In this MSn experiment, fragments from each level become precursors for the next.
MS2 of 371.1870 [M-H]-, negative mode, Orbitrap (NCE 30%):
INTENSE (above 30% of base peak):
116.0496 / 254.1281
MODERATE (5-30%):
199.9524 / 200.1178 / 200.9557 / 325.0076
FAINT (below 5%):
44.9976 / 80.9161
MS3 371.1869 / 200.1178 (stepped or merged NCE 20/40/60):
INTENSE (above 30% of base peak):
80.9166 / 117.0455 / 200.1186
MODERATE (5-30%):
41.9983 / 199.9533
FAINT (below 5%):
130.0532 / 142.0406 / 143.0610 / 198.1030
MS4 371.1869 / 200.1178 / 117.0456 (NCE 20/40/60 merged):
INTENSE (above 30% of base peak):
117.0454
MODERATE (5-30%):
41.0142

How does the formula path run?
C23H23N4O-, minus C11H9NO gives C12H14N3-, minus C5H9N gives C7H5N2-
Based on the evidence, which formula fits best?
C23H24N4O
Tentative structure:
O=C(CCn1ccc2ccccc21)N1CCCCC1c1nc2ccccc2[nH]1
